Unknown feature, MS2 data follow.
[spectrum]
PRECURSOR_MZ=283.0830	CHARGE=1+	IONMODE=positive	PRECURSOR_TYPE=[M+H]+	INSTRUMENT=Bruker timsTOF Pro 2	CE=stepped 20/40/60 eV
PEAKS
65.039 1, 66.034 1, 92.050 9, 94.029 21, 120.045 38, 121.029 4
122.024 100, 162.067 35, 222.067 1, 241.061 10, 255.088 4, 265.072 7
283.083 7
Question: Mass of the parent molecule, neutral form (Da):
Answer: 282.0753
Question: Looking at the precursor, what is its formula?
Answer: C14H11N4O3+
Question: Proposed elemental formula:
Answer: C14H10N4O3
Question: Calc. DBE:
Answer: 12
Question: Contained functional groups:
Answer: amide, phenol, benzene ring, pyridine
Question: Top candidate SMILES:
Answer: O=C(Nc1ccc(-c2nnco2)cc1)c1cccnc1O
Question: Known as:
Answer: 2-hydroxy-N-[4-(1,3,4-oxadiazol-2-yl)phenyl]pyridine-3-carboxamide
